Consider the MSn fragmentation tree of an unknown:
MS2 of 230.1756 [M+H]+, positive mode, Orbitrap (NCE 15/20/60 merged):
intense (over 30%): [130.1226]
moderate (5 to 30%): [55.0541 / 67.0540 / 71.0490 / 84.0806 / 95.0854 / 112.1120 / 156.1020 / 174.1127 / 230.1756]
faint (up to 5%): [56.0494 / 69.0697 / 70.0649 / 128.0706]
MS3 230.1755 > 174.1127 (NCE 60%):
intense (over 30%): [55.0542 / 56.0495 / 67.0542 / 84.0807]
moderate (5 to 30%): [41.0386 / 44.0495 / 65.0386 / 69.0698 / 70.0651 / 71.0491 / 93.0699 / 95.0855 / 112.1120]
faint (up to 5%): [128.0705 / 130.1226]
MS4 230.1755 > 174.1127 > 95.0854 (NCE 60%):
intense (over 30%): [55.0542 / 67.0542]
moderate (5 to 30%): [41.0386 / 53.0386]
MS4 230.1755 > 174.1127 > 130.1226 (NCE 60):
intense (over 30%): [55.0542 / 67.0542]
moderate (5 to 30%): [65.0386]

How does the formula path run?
C12H24NO3+ -(C4H8)-> C8H16NO3+ -(CH5NO3)-> C7H11+
C12H24NO3+ -(C4H8)-> C8H16NO3+ -(CO2)-> C7H16NO+
formula: C12H23NO3
class: Organoheterocyclic compounds > Piperidines > Piperidinecarboxylic acids and derivatives
smiles: CCC(C)OC(=O)N1CCCCC1CCO
name: Icaridin
